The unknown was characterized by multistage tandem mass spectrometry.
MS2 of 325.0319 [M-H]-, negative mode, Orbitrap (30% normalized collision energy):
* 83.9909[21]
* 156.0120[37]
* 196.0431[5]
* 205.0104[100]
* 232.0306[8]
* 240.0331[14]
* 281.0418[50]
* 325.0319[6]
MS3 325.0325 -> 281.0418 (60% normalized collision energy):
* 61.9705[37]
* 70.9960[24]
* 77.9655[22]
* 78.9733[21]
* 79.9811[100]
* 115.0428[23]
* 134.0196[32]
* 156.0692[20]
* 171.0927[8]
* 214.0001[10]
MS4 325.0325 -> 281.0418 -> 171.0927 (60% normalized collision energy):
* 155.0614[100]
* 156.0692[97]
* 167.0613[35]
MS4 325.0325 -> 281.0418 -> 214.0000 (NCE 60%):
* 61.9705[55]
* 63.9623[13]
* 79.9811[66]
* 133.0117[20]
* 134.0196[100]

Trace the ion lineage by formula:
C13H13N2O4S2- -(CO2)-> C12H13N2O2S2-
Question: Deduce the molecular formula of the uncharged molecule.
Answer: C13H14N2O4S2
Question: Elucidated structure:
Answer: CC(C)(NS(=O)(=O)c1cccc(C(=O)O)c1)c1nccs1
